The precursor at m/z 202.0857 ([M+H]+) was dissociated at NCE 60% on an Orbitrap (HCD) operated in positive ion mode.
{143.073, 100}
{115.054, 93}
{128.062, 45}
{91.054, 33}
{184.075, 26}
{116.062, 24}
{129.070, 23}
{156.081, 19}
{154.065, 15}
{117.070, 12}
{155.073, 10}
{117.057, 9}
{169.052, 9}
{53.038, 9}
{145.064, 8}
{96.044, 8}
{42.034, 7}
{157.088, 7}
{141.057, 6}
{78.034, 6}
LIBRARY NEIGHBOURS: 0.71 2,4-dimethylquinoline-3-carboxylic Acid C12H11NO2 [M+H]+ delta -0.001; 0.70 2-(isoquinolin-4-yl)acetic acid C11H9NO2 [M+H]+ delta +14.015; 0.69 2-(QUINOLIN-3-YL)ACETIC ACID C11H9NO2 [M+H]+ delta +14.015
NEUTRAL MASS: 201.0790
FORMULA: C12H11NO2
PRECURSOR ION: C12H12NO2+
SMILES: Cn1ccc(C(=O)O)c1-c1ccccc1
